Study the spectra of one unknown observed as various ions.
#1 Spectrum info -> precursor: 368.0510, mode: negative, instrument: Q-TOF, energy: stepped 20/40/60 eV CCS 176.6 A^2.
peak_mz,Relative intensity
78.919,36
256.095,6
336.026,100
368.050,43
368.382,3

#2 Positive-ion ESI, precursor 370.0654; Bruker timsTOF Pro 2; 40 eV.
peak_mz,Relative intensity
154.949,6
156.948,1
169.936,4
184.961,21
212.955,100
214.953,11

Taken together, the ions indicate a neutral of 369.0583 from 368.0510 as [M-H]-; 369.0581 from 370.0654 as [M+H]+.
formula	C16H20BrNO4
fragments	from the [M+H]+ precursor, 212.955 C8H6BrO2+, 184.961 C7H6BrO+, 169.936 C6H3BrO+, 154.949 C6H4Br+
smiles	COc1ccc(Br)c(C(=O)N2CCCC(CCC(=O)O)C2)c1
name	3-[1-(2-bromo-5-methoxybenzoyl)piperidin-3-yl]propanoic acid
